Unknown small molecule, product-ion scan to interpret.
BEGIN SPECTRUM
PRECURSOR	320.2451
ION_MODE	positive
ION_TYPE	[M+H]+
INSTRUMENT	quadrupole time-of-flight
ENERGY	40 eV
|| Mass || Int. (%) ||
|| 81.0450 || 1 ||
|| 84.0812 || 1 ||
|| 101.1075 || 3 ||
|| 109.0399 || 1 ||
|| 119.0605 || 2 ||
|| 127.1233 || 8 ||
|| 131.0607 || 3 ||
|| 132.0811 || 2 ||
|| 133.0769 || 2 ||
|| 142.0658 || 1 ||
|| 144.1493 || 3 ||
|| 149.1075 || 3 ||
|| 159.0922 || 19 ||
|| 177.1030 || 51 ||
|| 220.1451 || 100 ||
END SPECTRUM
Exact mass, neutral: 319.2372. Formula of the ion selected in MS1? C17H30N5O+. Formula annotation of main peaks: 220.1451 C12H18N3O+, 177.1030 C10H13N2O+, 159.0922 C10H11N2+. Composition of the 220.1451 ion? C12H18N3O+. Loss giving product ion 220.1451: C5H12N2. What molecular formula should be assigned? C17H29N5O. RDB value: 6. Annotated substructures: amide, tertiary amine, piperazine, pyrazole. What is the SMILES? C(CN1CCN(C)CC1)NC(=O)c1c[nH]nc1C1CCCCC1.
